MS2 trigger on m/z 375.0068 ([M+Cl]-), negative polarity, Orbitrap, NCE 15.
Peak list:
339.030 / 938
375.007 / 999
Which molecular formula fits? C15H14Cl2N2O3. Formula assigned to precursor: C15H14Cl3N2O3-. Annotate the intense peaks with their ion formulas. 339.030 C15H13Cl2N2O3-. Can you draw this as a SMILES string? O=C(NCCCNC(=O)c1cc(Cl)ccc1Cl)c1ccco1.
